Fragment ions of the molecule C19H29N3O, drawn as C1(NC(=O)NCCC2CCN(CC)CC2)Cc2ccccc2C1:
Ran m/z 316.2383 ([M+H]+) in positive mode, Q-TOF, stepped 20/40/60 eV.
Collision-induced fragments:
MAJOR (> 30 %): 140.144 [C9H18N+] 183.150 [C10H19N2O+] 316.239 [C19H30N3O+] | MODERATE (5–30 %): 112.112 [C7H14N+] 117.070 [C9H9+] | MINOR (≤ 5 %): 84.081 [C5H10N+] 115.055 [C9H7+] 157.170 [C9H21N2+]
